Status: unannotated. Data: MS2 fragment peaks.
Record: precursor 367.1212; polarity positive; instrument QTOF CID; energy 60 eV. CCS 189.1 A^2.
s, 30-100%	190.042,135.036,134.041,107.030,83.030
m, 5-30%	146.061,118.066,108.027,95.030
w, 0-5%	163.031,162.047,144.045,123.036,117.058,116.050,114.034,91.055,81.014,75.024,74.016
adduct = [M+H]+
formula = C19H15FN4O3
smiles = COC(=O)c1ccc2c(c1)CCN2C(=O)c1cnn(-c2ccc(F)cc2)n1
